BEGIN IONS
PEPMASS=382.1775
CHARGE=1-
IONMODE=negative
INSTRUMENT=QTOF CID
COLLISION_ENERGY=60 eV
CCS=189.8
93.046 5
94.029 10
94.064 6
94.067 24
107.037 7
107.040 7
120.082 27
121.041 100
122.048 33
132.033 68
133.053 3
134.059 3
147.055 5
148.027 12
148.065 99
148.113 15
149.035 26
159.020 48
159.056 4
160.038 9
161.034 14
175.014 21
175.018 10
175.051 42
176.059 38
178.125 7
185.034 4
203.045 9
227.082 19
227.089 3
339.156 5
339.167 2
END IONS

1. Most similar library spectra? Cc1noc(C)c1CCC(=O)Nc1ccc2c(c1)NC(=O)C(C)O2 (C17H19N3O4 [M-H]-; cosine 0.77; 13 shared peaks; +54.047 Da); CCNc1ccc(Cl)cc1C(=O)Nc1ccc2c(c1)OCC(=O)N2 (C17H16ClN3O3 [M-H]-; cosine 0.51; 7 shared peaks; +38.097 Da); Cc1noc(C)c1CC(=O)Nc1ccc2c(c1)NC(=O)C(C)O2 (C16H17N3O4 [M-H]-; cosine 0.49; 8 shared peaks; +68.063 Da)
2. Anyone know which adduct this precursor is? [M-H]-
3. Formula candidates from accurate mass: C21H25N3O4 (+0.7 ppm), C18H26FN3O5 (-2.3 ppm), C17H32F2NO2PS (-3.0 ppm), C11H26ClF4N7O (+6.3 ppm), C16H31FNO6P (-6.6 ppm); 69 CHNOPSFCl formulas within 10 ppm
4. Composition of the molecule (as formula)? C21H25N3O4
5. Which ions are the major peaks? 176.059 C9H8N2O2-; 175.051 C9H7N2O2-; 159.020 C8H3N2O2-; 148.065 C8H8N2O-; 132.033 C7H4N2O-; 122.048 C6H6N2O-; 121.041 C6H5N2O-; 120.082 C8H10N-
6. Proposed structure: Cc1cc(C(=O)Nc2ccc3c(c2)NC(=O)C(C)O3)c(C)n1C1CCOCC1
